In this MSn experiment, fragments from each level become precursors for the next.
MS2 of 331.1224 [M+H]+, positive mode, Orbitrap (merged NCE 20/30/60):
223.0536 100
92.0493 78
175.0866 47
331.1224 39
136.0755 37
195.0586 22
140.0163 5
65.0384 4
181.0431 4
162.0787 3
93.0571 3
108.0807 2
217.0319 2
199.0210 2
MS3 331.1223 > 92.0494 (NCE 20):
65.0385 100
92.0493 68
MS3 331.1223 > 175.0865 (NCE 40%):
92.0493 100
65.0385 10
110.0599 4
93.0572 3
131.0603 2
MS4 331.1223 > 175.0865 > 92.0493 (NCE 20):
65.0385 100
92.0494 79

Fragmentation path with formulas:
C16H19N4O2S+ -(C10H13N3O2S)-> C6H6N+
C16H19N4O2S+ -(C6H8N2OS)-> C10H11N2O+ -(C4H5NO)-> C6H6N+
Formula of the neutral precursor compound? C16H18N4O2S
Proposed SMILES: n1c(CC)cc(=O)n2c1SCC2CC(=O)NCc1ccncc1
